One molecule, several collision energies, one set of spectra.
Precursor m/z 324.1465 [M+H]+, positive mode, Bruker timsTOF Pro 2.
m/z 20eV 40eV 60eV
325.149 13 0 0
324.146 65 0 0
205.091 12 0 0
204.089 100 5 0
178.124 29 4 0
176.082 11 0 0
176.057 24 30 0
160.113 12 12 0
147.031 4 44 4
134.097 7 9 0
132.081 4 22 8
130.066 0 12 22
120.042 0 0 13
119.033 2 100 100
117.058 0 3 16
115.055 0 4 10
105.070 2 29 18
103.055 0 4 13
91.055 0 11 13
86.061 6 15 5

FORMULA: C17H17N5O2
SMILES: O=C(c1ccc2[nH]nnc2n1)N1CCCOC(c2ccccc2)C1
